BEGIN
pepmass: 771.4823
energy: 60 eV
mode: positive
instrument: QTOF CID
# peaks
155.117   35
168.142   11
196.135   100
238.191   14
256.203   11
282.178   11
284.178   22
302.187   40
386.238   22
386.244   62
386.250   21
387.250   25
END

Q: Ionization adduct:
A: [2M+H]+
Q: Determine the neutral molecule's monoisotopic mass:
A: 385.2365
Q: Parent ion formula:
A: C44H63N6O6+
Q: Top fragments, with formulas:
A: 284.178 C17H22N3O+; 196.135 C11H18NO2+
Q: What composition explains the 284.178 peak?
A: C17H22N3O+
Q: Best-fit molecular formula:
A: C22H31N3O3
Q: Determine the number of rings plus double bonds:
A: 9
Q: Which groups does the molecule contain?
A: amide; lactam; benzene ring; piperidine
Q: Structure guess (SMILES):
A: CC(C)(C)C(=O)N1CCCC(C(=O)N2CCNC(=O)CC2c2ccccc2)C1
Q: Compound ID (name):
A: 1-[1-(2,2-dimethylpropanoyl)piperidine-3-carbonyl]-7-phenyl-1,4-diazepan-5-one
